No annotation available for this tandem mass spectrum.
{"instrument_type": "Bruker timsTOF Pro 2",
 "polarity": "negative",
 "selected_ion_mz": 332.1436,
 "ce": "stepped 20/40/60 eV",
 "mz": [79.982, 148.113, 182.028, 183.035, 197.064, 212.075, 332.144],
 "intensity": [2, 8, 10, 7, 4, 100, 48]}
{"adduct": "[M-H]-", "formula": "C17H23N3O2S", "smiles": "CCC(C)c1ccc(S(=O)(=O)NC(C)c2nccnc2C)cc1"}
